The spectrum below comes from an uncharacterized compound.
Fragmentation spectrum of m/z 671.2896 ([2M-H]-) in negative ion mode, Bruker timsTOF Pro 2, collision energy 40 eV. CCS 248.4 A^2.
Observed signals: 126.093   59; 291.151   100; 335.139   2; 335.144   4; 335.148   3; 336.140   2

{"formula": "C17H21FN2O4", "smiles": "CC(NC(=O)CN1CCCCCC1=O)(C(=O)O)c1ccc(F)cc1"}
